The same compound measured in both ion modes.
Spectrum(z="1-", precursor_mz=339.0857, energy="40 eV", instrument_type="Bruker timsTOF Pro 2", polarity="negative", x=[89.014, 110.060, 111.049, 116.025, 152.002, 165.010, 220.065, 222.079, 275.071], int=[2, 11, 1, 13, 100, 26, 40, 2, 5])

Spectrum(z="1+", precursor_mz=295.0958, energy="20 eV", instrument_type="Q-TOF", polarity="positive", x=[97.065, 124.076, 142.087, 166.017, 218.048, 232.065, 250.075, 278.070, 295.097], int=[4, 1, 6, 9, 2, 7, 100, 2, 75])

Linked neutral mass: 294.0875 from 339.0857 as [M+HCOO]-; 294.0885 from 295.0958 as [M+H]+
Deduce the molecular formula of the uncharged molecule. C13H15ClN4O2. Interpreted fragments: from the [M+HCOO]- precursor, 275.071 C13H12ClN4O-; 220.065 C11H11ClN3-; 152.002 C6H3ClN3-; 116.025 C6H2N3-; 110.060 C6H8NO-. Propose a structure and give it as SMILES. N#Cc1cnc(N2CCC(C(O)C(N)=O)CC2)c(Cl)c1.
